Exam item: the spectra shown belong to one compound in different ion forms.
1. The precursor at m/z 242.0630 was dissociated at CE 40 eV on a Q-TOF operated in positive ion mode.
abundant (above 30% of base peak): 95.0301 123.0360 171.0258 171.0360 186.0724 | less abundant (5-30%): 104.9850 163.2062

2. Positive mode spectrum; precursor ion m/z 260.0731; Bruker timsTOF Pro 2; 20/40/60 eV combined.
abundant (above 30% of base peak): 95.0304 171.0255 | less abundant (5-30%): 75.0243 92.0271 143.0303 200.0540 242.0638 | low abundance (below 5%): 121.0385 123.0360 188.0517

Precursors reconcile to 259.0663 from 242.0630 as [M+H-H2O]+; 259.0658 from 260.0731 as [M+H]+.
{"formula": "C11H11F2NO4", "fragments": "from the [M+H-H2O]+ precursor, 186.0724 C9H10F2NO+; 171.0258 C8H5F2O2+", "smiles": "O=C(O)CCNC(=O)c1cccc(OC(F)F)c1"}
